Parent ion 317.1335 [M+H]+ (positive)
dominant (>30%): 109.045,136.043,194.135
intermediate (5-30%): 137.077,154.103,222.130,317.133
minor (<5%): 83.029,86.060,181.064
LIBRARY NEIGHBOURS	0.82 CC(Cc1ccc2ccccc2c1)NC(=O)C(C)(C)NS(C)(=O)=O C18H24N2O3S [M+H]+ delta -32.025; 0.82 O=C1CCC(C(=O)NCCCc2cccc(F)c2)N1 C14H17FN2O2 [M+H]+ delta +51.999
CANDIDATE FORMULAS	C14H21FN2O3S (+1.7 ppm), C13H20N2O7 (-2.6 ppm), C10H20N8S2 (+3.1 ppm), C10H20F3N4O2P (-4.3 ppm); 52 CHNOPSFCl formulas within 10 ppm
FORMULA	C14H21FN2O3S
FRAGMENTS	194.135 C12H17FN+; 154.103 C9H13FN+; 137.077 C9H10F+; 136.043 C4H10NO2S+; 109.045 C7H6F+
DIAGNOSTIC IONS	109.045 = fluorobenzyl
SMILES	N(C(=O)C(C)(C)NS(C)(=O)=O)C(C)Cc1ccccc1F
NAME	N-[1-(2-fluorophenyl)propan-2-yl]-2-methanesulfonamido-2-methylpropanamide
INSTRUMENT	Bruker timsTOF Pro 2
COLLISION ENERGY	stepped 20/40/60 eV
CCS	166.2
